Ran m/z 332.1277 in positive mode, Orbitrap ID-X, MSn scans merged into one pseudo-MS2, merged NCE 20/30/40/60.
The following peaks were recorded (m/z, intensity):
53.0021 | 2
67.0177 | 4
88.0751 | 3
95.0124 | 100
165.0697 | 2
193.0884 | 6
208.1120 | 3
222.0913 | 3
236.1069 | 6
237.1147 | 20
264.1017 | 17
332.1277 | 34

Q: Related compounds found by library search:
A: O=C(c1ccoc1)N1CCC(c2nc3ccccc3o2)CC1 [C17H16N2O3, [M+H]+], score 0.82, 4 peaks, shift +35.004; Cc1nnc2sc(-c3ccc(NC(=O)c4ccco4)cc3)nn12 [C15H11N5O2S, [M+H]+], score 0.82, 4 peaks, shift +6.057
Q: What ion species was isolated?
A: [M+H-H2O]+
Q: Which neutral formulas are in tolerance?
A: C21H19NO4 (-1.2 ppm), C12H25ClFNO7 (+1.8 ppm), C14H19N7O2S (-3.2 ppm), C10H21F2N3O8 (+3.8 ppm); 35 CHNOPSFCl formulas within 5 ppm
Q: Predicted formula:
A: C21H19NO4
Q: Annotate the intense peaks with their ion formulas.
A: 264.1017 C17H14NO2+, 237.1147 C16H15NO+, 236.1069 C16H14NO+, 193.0884 C14H11N+, 95.0124 C5H3O2+
Q: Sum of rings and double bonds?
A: 13
Q: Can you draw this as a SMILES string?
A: Cc1ccc(C(=O)C(C)Oc2cccc(NC(=O)c3ccco3)c2)cc1
Q: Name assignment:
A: N-{3-[1-methyl-2-(4-methylphenyl)-2-oxoethoxy]phenyl}-2-furamide
